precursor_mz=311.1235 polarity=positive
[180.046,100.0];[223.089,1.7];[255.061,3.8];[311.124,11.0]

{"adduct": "[M+H]+", "neutral_mass": "310.1151", "candidate_formulas": "C10H15ClN10 (-2.4 ppm), C15H19FN2O2S (+3.5 ppm), C12H23FN2O2S2 (-7.3 ppm), C12H15FN6O3 (-8.8 ppm); 47 CHNOPSFCl formulas within 10 ppm", "formula": "C15H19FN2O2S", "fragments": "255.061 C11H12FN2O2S+; 180.046 C9H7FNO2+", "rdbe": "7", "smiles": "C(=O)(c1ccc(F)c(NC(C)=O)c1)N1CCSC(C)C1C", "instrument": "Bruker timsTOF Pro 2", "collision_energy": "20 eV", "ccs": "170.3"}
